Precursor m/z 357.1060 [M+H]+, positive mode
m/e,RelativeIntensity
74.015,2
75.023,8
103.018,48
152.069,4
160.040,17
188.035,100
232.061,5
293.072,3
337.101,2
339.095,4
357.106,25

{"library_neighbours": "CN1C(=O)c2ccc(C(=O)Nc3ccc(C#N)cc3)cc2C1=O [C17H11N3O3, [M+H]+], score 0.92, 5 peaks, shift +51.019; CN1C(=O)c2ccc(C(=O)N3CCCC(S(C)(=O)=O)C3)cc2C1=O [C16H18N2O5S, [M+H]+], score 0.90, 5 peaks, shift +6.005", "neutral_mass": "356.0984", "formula": "C16H15F3N2O4", "neutral_losses": "H2O (water) to 339.095", "groups": "amide; imide; benzene ring; morpholine; trifluoromethyl", "smiles": "CC1OCCN(C(=O)c2ccc3c(c2)C(=O)N(C)C3=O)C1C(F)(F)F", "instrument": "Bruker timsTOF Pro 2", "collision_energy": "stepped 20/40/60 eV", "ccs": "178.0"}
